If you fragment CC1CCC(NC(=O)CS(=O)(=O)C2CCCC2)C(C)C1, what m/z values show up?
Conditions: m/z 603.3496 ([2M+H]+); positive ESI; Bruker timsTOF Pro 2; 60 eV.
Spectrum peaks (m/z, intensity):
69.0705,13% [C5H9+] 105.9968,57% [C2H4NO2S+] 111.1178,34% [C8H15+] 124.0067,74% [C2H6NO3S+] 170.1524,8% 192.0693,100% [C7H14NO3S+] 192.1078,4% [C8H18NO2S+] 216.1061,4% [C10H18NO2S+] 302.1806,5% [C15H28NO3S+]
